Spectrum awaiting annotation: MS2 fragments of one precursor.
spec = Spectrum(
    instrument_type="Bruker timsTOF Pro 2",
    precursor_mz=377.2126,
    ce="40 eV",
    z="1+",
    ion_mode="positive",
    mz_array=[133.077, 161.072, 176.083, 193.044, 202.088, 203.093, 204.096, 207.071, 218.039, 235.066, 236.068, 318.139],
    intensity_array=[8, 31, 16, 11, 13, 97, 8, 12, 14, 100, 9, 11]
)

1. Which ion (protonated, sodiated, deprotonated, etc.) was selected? [M+H]+
2. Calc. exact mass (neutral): 376.2045
3. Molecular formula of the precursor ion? C18H29N6OS+
4. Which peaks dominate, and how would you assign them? 318.139 C15H20N5OS+; 176.083 C9H10N3O+; 161.072 C9H9N2O+; 133.077 C8H9N2+
5. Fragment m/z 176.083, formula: C9H10N3O+
6. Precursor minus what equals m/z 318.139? C3H9N
7. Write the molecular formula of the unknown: C18H28N6OS
8. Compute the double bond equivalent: 8
9. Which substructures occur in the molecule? amide; aniline nitrogen; pyrazole
10. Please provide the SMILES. C(=O)(NC(C)C)c1cnn2c1CC(CNc1nc(C(C)(C)C)ns1)CC2
